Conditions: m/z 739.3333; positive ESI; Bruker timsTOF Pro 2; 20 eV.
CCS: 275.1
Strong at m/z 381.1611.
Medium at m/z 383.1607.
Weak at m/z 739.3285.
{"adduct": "[2M+Na]+", "formula": "C20H26N2O2S"}
